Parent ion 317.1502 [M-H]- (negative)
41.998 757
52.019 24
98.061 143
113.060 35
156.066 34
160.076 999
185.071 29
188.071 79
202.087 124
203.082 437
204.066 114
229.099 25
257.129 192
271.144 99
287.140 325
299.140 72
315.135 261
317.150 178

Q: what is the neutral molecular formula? C17H22N2O4. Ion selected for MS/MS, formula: C17H21N2O4-. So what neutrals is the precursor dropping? CH2O (formaldehyde) to 287.140. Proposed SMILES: O=C(NC1(CO)CCOCC1)c1cccc(N2CCCC2=O)c1. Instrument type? Orbitrap ID-X. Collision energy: NCE 45.
